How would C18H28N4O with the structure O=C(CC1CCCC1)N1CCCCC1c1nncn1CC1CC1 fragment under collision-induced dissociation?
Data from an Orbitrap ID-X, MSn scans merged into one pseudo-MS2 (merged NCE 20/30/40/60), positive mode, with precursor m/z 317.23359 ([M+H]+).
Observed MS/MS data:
strong (>30%): 55.05412 70.03981 84.08060 124.08679 153.11335 207.16042 317.23327
medium (5-30%): 56.04938 83.08531 245.17603 263.18649
weak (<5%): 53.03851 136.08678
